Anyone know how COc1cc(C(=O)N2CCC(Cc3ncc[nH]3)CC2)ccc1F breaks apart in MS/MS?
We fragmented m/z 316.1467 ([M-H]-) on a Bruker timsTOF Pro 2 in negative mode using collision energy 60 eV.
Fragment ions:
n|Ion m/z|Relative|Annotation
1|80.038|0.165|C4H4N2-
2|89.003|0.422|C6HO-
3|90.011|0.313|
4|103.019|0.100|C7H3O-
5|105.046|0.402|C6H5N2-
6|110.017|1.000|
7|120.069|0.657|C7H8N2-
8|125.039|0.135|
9|135.090|0.112|
10|145.079|0.141|
11|165.023|0.089|C8H4FNO2-
12|166.031|0.968|C8H5FNO2-
13|178.032|0.224|C9H5FNO2-
14|179.040|0.166|C9H6FNO2-
15|220.078|0.387|C12H11FNO2-
CCS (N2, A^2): 183.9
